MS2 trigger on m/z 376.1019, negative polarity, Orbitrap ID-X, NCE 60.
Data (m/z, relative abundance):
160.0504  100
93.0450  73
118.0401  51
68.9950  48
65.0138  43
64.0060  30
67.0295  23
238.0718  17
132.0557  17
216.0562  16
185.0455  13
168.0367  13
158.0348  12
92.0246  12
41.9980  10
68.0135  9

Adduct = [M-H]-
Formula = C17H14F3N5O2
Smiles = c1(C2CC(C(F)(F)F)n3ncc(C(=O)Nc4cccnc4)c3N2)ccco1
